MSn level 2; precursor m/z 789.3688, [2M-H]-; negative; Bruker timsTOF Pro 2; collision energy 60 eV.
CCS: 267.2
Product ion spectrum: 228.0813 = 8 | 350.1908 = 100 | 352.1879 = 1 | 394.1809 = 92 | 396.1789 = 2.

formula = C19H29N3O4S
precursor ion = C38H57N6O8S2-
fragments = 394.1809 C19H28N3O4S-, 350.1908 C18H28N3O2S-, 228.0813 C9H14N3O2S-
smiles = CCc1nc(S(=O)(=O)N2CC(C(=O)O)C(C3CCCC3)C2)cn1CC1CC1
